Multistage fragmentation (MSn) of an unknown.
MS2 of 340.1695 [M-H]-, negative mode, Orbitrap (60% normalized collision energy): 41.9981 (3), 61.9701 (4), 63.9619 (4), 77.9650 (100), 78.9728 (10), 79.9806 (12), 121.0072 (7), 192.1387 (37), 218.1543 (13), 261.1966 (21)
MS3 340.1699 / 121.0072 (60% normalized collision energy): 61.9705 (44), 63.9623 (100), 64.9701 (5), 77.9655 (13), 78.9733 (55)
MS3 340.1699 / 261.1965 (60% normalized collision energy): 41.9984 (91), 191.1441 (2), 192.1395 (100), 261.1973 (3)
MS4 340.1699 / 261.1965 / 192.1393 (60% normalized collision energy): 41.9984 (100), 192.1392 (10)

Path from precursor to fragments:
C16H26N3O3S-, minus C14H21NO gives C2H5N2O2S-
C16H26N3O3S-, minus HNO2S gives C16H25N2O-, minus C4H7N gives C12H18NO-
Question: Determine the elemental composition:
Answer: C16H27N3O3S
Question: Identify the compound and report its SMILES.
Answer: CC12CC3CC(C1)CC(C(=O)N1CCN(S(N)(=O)=O)CC1)(C3)C2
